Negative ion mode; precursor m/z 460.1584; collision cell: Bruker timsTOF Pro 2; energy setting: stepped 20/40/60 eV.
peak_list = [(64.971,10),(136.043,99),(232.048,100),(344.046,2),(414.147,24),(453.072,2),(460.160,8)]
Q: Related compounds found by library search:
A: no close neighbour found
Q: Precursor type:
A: [M+HCOO]-
Q: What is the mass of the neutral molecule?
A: 415.1599
Q: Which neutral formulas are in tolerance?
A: C18H29N3O4S2 (+0.6 ppm), C22H25NO7 (-7.0 ppm), C19H25F3N3O2P (-8.3 ppm), C15H25N7O5S (-8.6 ppm), C23H29NO2S2 (-9.1 ppm); 134 CHNOPSFCl formulas within 10 ppm
Q: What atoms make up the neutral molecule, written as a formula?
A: C18H29N3O4S2
Q: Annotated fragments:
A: 232.048 C9H14NO2S2-, 136.043 C4H10NO2S-, 64.971 HO2S-
Q: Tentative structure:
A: CCN(CC)S(=O)(=O)c1ccc(CCNC(=O)N2CCC3(CCO3)CC2)s1
